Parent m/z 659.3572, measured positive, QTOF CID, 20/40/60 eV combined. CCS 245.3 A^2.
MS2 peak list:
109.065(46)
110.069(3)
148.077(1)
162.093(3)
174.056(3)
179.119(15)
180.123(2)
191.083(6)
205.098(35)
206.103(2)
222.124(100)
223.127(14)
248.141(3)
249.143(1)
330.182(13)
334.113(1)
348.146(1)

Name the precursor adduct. [2M+H]+
Monoisotopic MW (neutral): 329.1739
Precursor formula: C36H47N6O6+
Which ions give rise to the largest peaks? 222.124 C11H16N3O2+, 205.098 C11H13N2O2+, 109.065 C7H9O+
Peak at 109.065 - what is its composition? C7H9O+
Q: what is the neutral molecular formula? C18H23N3O3
Count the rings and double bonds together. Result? 9
Substructure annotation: amide; urea; benzene ring; furan
Compound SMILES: CNC(=O)c1cccc(CCNC(=O)NC(C)c2ccc(C)o2)c1
